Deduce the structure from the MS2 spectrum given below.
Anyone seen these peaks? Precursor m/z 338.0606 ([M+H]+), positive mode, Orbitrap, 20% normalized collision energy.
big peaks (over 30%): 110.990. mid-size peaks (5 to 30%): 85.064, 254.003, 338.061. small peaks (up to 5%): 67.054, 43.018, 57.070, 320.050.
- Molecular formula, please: C16H16ClNO3S
- Tentative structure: O=C(Nc1cc(Cl)ccc1OCC1CCCO1)c1cccs1
- Can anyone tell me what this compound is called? N-[5-chloro-2-(tetrahydro-2-furanylmethoxy)phenyl]-2-thiophenecarboxamide
